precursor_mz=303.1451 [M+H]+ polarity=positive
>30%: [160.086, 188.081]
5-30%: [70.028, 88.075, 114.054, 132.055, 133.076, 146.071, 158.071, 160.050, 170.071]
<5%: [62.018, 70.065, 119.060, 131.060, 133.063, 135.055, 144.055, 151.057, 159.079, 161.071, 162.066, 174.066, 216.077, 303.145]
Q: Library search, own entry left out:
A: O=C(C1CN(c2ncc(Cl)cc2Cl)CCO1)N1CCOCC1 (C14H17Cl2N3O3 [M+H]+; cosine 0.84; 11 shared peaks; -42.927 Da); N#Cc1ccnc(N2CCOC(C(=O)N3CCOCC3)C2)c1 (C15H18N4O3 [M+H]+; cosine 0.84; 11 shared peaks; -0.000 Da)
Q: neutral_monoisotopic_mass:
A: 302.1379
Q: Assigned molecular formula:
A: C15H18N4O3
Q: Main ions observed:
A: 188.081 C10H10N3O+; 170.071 C10H8N3+; 160.086 C9H10N3+; 160.050 C8H6N3O+; 158.071 C9H8N3+; 133.076 C8H9N2+; 132.055 C7H6N3+; 88.075 C4H10NO+
Q: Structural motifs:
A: amide, nitrile, pyridine, morpholine
Q: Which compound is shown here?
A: 3-[2-(morpholine-4-carbonyl)morpholin-4-yl]pyridine-4-carbonitrile
Q: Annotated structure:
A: N#Cc1ccncc1N1CCOC(C(=O)N2CCOCC2)C1
Q: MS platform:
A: Orbitrap ID-X
Q: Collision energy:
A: 45% (normalized)
